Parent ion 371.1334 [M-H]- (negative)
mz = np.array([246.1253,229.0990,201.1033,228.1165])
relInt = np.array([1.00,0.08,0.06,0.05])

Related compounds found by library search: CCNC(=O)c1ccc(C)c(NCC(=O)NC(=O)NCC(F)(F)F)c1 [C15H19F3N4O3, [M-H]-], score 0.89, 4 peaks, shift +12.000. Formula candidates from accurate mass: C16H19F3N4O3 (-0.7 ppm), C24H21ClN2 (+3.6 ppm), C10H24N6O7S (-5.5 ppm); 104 CHNOPSFCl formulas within 10 ppm. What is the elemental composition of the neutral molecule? C16H19F3N4O3. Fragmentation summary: 246.1253 C13H16N3O2-, 201.1033 C12H13N2O-. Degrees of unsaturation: 8. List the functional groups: amide; imide; aniline nitrogen; urea; benzene ring; trifluoromethyl. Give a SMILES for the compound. Cc1ccc(C(=O)NC2CC2)cc1NCC(=O)NC(=O)NCC(F)(F)F. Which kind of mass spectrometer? Bruker timsTOF Pro 2. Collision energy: 20 eV. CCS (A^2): 185.2.
